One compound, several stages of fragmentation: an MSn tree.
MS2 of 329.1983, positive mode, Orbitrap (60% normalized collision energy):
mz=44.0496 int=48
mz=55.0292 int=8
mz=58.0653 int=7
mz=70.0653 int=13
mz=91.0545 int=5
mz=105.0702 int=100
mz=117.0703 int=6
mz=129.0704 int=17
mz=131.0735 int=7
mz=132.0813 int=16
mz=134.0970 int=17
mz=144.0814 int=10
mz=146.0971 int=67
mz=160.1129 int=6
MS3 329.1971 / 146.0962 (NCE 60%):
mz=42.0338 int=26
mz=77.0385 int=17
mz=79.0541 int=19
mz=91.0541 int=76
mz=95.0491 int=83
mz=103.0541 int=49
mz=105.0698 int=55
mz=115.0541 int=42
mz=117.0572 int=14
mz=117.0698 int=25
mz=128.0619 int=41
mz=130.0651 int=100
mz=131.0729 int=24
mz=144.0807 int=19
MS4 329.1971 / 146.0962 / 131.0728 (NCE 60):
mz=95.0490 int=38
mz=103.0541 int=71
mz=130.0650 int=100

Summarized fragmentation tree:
C18H25N4O2+, minus C8H13N3O2 gives C10H12N+, minus CH3 gives C9H9N+
ADDUCT	[M+H]+
FORMULA	C18H24N4O2
SMILES	O=C1NCCCN(Cc2nc(C(C)C)no2)C1Cc1ccccc1
